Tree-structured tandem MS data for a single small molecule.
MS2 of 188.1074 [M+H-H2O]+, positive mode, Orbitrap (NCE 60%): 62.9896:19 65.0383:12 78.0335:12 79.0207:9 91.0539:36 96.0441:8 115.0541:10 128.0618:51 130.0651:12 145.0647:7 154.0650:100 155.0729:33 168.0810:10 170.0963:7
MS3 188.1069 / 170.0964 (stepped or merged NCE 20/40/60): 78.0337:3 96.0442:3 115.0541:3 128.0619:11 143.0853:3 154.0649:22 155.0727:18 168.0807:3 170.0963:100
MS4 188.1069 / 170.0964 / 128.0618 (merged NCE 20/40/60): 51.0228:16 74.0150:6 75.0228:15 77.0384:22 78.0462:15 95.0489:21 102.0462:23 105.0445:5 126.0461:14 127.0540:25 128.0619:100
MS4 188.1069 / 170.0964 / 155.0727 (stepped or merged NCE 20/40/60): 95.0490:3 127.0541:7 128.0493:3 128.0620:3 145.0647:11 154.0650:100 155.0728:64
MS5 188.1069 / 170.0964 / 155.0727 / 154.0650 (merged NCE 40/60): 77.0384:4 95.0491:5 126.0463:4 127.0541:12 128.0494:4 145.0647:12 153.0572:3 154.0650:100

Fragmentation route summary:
C12H14NO+, minus H2O gives C12H12N+, minus C2H4N gives C10H8+
C12H14NO+, minus H2O gives C12H12N+, minus CH3 gives C11H9N+, minus H gives C11H8N+
formula: C12H15NO2
smiles: c1cc(N2CCCC2)c(C(=O)O)cc1C
